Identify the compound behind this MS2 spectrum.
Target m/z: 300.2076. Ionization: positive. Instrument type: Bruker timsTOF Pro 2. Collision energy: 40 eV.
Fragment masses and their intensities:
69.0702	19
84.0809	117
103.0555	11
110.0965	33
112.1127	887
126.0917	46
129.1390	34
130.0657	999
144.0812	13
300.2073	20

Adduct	[M+H]+
Neutral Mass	299.1998
Precursor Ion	C18H26N3O+
Fragments	130.0657 C9H8N+, 129.1390 C7H17N2+, 126.0917 C7H12NO+, 112.1127 C7H14N+, 110.0965 C7H12N+, 84.0809 C5H10N+
Diagnostic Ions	130.0657 = indolylmethyl (quinolinium); 84.0809 = tetrahydropyridinium (piperidine type)
Formula	C18H25N3O
Rdbe	8
Groups	amide; tertiary amine; benzene ring; indole; piperidine
Smiles	CCN1CCC(NC(=O)CCc2c[nH]c3ccccc23)CC1
